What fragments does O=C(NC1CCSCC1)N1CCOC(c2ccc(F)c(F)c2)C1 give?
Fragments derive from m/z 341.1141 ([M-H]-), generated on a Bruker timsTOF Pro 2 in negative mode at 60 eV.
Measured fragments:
x=93.013 y=5; x=113.021 y=100 C6H3F2-; x=127.035 y=7; x=141.015 y=16 C7H3F2O-; x=148.057 y=5 C9H7FN-; x=155.031 y=9
x=158.062 y=4
